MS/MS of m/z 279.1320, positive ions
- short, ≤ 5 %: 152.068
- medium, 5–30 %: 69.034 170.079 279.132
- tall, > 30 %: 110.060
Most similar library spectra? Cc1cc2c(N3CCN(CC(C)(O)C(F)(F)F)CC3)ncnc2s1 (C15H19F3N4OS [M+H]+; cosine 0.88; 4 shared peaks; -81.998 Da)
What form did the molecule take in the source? [M+H]+
Candidate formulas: C12H17F3N2O2 (+1.8 ppm), C9H18F4N2O3 (-2.3 ppm), C9H19ClN6O2 (-3.9 ppm); 17 CHNOPSFCl formulas within 10 ppm
Which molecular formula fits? C12H17F3N2O2
Annotate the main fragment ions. 170.079 C6H11F3NO+, 110.060 C6H8NO+, 69.034 C4H5O+
How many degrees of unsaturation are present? 4
Annotated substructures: alcohol, tertiary amine, piperidine, trifluoromethyl
Identify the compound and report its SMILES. Cc1nc(CN2CCCC(O)(C(F)(F)F)C2)c(C)o1
Instrument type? Bruker timsTOF Pro 2
Energy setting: 20/40/60 eV combined
Collision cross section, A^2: 157.2
